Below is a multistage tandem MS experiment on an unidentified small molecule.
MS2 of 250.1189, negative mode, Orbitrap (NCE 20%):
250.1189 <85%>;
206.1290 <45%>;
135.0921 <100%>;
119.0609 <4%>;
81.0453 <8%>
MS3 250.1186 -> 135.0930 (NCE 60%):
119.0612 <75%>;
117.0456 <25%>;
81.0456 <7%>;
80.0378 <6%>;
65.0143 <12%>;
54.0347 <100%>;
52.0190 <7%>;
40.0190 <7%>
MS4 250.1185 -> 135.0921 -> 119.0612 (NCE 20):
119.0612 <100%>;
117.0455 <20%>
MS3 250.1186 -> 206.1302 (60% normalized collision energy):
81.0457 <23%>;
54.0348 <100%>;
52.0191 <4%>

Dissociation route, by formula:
C12H16N3O3- -(C4H5NO3)-> C8H11N2- -(CH4)-> C7H7N2-
C12H16N3O3- -(CO2)-> C11H16N3O-
{"adduct": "[M-H]-", "formula": "C12H17N3O3", "smiles": "CCN1C(=O)CCC(C(=O)O)C1c1ccnn1C"}
